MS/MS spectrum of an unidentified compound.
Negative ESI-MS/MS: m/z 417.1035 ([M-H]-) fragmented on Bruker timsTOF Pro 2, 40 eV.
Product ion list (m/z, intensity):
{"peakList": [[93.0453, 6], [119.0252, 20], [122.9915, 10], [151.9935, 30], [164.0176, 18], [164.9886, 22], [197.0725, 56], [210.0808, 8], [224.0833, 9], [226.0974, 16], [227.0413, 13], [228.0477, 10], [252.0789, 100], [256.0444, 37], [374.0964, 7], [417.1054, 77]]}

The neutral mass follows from [M-H]- as 417.1035 + 1.0073 = 418.1108 Da.
Formula: C22H18N4O3S, +1.9 ppm, RDBE 16 (one of 230 candidates at 10 ppm).
Diagnostic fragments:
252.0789 C14H10N3O2-, loss of C8H7NOS
226.0974 C13H12N3O-, loss of C9H5NO2S
224.0833 C13H10N3O-, loss of C9H7NO2S
210.0808 C13H10N2O-, loss of C9H7N2O2S
197.0725 C12H9N2O-, loss of C10H8N2O2S
164.0176 C8H6NOS-, loss of C14H11N3O2
119.0252 C6H3N2O-, loss of C16H14N2O2S
Give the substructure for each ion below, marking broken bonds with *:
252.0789 *C(=O)NCc1ccc(C(=O)Nc2ccncc2)cc1
226.0974 *NCc1ccc(C(=O)Nc2ccncc2)cc1
224.0833 *NCc1ccc(C(=O)Nc2ccncc2)cc1
210.0808 *Cc1ccc(C(=O)Nc2ccncc2)cc1
Structure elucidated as O=C(Nc1ccncc1)c1ccc(CNC(=O)c2coc(-c3csc(C)n3)c2)cc1; its formula is C22H18N4O3S.
